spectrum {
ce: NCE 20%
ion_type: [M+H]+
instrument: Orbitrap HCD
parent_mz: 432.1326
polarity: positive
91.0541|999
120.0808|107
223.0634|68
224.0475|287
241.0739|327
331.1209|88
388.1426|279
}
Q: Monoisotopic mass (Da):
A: 431.1248
Q: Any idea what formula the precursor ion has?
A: C21H23ClN3O5+
Q: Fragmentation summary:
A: 388.1426 C20H23ClN3O3+, 241.0739 C11H14ClN2O2+, 224.0475 C11H11ClNO2+, 223.0634 C11H12ClN2O+, 120.0808 C8H10N+, 91.0541 C7H7+
Q: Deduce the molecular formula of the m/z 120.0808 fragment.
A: C8H10N+
Q: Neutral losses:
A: CO2 (carbon dioxide) to 388.1426
Q: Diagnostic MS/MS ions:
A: 91.0541 = benzyl/tropylium
Q: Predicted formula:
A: C21H22ClN3O5
Q: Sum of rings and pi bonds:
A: 12
Q: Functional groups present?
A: amide, lactam, carbamate, benzene ring, aryl chloride
Q: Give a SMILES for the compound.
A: O=C(CNC(=O)OCc1ccccc1)NCCN1Cc2cc(Cl)ccc2OCC1=O
